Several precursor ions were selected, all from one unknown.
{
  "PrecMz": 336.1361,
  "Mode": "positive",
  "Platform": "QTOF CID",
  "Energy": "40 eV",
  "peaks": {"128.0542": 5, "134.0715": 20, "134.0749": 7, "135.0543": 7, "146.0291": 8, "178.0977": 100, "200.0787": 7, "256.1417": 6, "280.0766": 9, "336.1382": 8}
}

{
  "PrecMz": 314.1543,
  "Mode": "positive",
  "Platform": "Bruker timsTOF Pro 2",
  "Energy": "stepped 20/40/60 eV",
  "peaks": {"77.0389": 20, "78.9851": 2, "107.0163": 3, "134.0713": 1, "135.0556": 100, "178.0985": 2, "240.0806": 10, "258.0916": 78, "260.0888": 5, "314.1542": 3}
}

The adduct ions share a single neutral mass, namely 313.1469 from 336.1361 as [M+Na]+; 313.1470 from 314.1543 as [M+H]+.
Formula: C14H23N3O3S
Fragments: from the [M+Na]+ precursor, 256.1417 C13H19N3NaO+; 200.0787 C9H11N3NaO+; 178.0977 C9H12N3O+; 135.0543 C7H7N2O+; 134.0715 C7H8N3+
Name: 1-tert-butyl-5-cyclopropyl-N-(2-methanesulfonylethyl)-1H-pyrazole-3-carboxamide
Smiles: CC(C)(C)n1nc(C(=O)NCCS(C)(=O)=O)cc1C1CC1
